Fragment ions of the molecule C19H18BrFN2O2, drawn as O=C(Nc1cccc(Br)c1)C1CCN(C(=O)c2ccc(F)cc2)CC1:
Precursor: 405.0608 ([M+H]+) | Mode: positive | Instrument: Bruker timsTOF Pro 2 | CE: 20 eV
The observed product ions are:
# 30-100%
234.0932 405.0615 123.0248 206.0981
# 0-5%
221.9920 265.0344
Ion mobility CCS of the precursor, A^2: 189.2
